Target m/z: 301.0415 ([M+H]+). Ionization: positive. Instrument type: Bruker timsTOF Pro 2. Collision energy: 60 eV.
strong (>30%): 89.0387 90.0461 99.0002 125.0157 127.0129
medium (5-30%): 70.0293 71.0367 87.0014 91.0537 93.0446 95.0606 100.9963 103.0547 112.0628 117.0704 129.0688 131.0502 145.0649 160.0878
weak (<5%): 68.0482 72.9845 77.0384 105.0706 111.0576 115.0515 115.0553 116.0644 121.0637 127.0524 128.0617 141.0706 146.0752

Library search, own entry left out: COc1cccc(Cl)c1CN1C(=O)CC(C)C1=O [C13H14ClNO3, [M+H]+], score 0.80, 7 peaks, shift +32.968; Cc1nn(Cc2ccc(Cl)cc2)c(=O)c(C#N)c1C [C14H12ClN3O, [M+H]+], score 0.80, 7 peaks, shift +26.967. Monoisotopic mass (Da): 300.0335. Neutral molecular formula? C12H13ClN2O3S. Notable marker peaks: 125.0157 = chlorobenzyl, 77.0384 = phenyl. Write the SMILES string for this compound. Cc1ccc(S(=O)(=O)Nc2onc(C)c2C)cc1Cl. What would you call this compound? 3-chloro-N-(3,4-dimethyl-1,2-oxazol-5-yl)-4-methylbenzene-1-sulfonamide.
